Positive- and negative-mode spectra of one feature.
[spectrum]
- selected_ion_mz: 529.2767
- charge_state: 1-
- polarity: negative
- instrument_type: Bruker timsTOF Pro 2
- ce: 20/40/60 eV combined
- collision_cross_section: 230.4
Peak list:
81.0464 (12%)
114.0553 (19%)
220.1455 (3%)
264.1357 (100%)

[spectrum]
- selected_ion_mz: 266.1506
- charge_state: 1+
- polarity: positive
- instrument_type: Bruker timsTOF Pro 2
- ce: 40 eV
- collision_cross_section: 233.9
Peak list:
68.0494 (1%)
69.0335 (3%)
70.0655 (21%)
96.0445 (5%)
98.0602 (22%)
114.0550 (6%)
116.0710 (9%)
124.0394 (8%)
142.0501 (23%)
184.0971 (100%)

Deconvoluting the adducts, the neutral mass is 265.1420 from 529.2767 as [2M-H]-; 265.1433 from 266.1506 as [M+H]+.
formula: C13H19N3O3
fragments: from the [M+H]+ precursor, 184.0971 C9H14NO3+, 142.0501 C6H8NO3+, 116.0710 C5H10NO2+, 98.0602 C5H8NO+, 70.0655 C4H8N+
smiles: Cc1nccn1CCCC(=O)N1CCC(C(=O)O)C1
